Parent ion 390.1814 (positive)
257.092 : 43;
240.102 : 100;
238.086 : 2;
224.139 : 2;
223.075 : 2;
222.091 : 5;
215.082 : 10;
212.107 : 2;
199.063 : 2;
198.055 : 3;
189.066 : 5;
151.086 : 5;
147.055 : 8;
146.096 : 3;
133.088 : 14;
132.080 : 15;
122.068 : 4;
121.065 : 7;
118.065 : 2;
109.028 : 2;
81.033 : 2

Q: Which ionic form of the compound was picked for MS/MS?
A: [M+H]+
Q: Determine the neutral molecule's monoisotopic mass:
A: 389.1739
Q: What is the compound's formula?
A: C23H23N3O3
Q: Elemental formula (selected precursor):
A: C23H24N3O3+
Q: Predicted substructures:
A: amide, aniline nitrogen, benzene ring, furan
Q: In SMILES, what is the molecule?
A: CC(=O)Nc1ccc(NC(=O)c2ccoc2CN2c3ccccc3CC2C)cc1
Q: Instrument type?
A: Orbitrap ID-X
Q: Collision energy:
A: NCE 30
